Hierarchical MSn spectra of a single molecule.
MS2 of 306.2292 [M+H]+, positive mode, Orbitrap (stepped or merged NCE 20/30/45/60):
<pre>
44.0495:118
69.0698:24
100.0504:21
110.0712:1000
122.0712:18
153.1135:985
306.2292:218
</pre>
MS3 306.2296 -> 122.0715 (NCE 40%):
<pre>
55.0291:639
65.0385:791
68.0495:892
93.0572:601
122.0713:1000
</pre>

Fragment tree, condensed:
C16H28N5O+ -(C10H20N2O)-> C6H8N3+
{"formula": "C16H27N5O", "smiles": "CN(Cc1nnc2n1CCC2)C(=O)NC1CCCCCCC1"}
